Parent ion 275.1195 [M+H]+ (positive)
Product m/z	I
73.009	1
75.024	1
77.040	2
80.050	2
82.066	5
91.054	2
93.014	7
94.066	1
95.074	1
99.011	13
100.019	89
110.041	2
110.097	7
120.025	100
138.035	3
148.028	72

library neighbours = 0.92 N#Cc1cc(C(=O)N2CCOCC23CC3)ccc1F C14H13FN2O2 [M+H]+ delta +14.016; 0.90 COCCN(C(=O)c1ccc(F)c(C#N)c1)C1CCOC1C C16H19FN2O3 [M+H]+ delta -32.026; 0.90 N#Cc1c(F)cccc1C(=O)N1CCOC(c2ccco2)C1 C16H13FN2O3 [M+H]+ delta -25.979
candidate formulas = C16H19O2P (-0.2 ppm), C15H15FN2O2 (+1.7 ppm), C9H21Cl2FN4 (-1.8 ppm), C15H18N2OS (-6.4 ppm); 25 CHNOPSFCl formulas within 10 ppm
formula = C15H15FN2O2
smiles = N#Cc1cc(C(=O)N2CCCC3OCCC32)ccc1F
instrument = Bruker timsTOF Pro 2
collision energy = 60 eV
ccs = 165.0
